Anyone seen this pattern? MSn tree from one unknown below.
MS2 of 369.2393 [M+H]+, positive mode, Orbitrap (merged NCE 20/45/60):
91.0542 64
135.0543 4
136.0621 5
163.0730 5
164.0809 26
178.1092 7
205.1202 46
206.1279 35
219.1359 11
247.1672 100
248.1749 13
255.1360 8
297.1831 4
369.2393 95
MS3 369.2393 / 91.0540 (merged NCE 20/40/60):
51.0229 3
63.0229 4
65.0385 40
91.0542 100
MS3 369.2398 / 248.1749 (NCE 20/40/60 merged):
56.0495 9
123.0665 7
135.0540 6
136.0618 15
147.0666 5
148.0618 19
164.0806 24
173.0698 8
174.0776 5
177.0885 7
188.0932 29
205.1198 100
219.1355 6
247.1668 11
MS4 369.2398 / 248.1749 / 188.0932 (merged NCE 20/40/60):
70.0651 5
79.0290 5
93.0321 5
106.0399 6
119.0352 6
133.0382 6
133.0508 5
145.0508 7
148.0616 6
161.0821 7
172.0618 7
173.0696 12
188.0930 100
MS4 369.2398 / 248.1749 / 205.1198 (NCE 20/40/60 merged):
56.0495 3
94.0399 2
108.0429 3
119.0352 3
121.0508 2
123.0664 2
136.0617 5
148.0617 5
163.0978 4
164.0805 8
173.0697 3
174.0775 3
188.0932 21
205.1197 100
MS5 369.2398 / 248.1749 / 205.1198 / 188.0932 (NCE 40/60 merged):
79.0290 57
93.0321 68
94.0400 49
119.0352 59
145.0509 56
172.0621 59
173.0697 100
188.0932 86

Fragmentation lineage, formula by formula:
C20H29N6O+, minus C13H22N6O gives C7H7+
{"formula": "C20H28N6O", "name": "Aftin-4", "smiles": "CCC(CO)Nc1nc(N(C)Cc2ccccc2)c2ncn(C(C)C)c2n1"}
